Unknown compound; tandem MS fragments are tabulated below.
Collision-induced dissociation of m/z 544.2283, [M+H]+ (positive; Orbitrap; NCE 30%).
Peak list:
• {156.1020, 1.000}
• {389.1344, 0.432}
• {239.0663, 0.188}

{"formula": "C28H31F6NO3", "smiles": "c1cc(C(C)N2C3CCC2CC(C(=O)O)C3)cc2c(C(F)(F)F)c(OC3CCC(C(F)(F)F)CC3)ccc12", "name": "Autotaxin modulator 1"}
